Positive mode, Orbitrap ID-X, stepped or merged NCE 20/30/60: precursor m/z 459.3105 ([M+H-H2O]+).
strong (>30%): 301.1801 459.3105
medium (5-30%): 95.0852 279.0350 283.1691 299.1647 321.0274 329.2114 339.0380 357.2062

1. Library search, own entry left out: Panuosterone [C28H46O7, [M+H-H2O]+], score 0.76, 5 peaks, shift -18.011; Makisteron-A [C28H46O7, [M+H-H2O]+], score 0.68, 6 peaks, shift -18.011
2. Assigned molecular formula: C28H44O6
3. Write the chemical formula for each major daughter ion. 357.2062 C22H29O4+, 329.2114 C21H29O3+, 301.1801 C19H25O3+, 299.1647 C19H23O3+, 283.1691 C19H23O2+, 95.0852 C7H11+
4. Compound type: Lipids and lipid-like molecules > Steroids and steroid derivatives > Bile acids, alcohols and derivatives
5. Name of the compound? Ergosta-7,24(28)-dien-6-one, 2,3,14,20,22-pentahydroxy-, (2beta,3beta,5beta,22R)-
6. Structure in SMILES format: C=C(CC(O)C(C)(O)C1CCC2(O)C3=CC(=O)C4CC(O)C(O)CC4(C)C3CCC12C)C(C)C
7. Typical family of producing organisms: Polyporaceae
